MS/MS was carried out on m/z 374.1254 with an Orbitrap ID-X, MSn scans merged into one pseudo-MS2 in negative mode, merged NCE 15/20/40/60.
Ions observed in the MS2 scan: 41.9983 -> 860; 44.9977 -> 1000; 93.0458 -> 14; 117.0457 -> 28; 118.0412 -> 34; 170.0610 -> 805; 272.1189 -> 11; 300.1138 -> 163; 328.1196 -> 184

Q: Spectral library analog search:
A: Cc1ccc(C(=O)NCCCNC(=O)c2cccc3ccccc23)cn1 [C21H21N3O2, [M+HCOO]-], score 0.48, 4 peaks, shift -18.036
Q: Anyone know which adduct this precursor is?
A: [M+HCOO]-
Q: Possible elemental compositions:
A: C11H19N7O3S (+0.6 ppm), C9H21F2N7S2 (+1.2 ppm), C19H15N5O (-1.4 ppm), C10H21ClFN5O4 (+1.8 ppm); 22 CHNOPSFCl formulas within 5 ppm
Q: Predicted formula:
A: C19H15N5O
Q: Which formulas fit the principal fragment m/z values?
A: 328.1196 C19H14N5O-, 170.0610 C11H8NO-, 41.9983 CNO-
Q: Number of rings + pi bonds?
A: 15
Q: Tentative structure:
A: O=C(NCc1cn(-c2cccnc2)nn1)c1cccc2ccccc12
